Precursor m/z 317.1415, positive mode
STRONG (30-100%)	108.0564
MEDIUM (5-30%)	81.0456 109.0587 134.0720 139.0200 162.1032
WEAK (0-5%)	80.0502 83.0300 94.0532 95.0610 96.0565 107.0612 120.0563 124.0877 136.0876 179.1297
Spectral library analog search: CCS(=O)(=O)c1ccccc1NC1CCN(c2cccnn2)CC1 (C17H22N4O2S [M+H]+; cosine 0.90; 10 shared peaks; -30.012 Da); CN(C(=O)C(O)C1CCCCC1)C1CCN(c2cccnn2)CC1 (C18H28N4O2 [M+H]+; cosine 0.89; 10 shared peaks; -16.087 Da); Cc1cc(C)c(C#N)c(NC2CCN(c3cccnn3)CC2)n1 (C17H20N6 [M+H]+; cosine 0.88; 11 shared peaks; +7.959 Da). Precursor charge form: [M+H]+. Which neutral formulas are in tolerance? C15H24O5S (-0.7 ppm), C13H18F2N4O3 (-1.5 ppm), C16H17FN4O2 (+2.1 ppm), C13H21ClF4N2 (+4.1 ppm); 47 CHNOPSFCl formulas within 10 ppm. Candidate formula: C16H17FN4O2. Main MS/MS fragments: 139.0200 C7H4FO2+, 83.0300 C5H4F+. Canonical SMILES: O=C(NC1CCN(c2cccnn2)CC1)c1c(O)cccc1F. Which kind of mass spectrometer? Bruker timsTOF Pro 2. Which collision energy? 60 eV. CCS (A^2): 176.5.
